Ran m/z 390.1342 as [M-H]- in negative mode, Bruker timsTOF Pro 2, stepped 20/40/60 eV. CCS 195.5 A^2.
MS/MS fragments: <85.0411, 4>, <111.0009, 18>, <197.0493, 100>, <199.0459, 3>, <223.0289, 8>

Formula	C18H22ClN5O3
Fragments	223.0289 C10H8ClN2O2-; 197.0493 C9H10ClN2O-; 111.0009 C6H4Cl-; 85.0411 C3H5N2O-
Smiles	O=C(NCCNC(=O)c1ccc(Cl)cc1)Nc1cnn(CC2CCCO2)c1
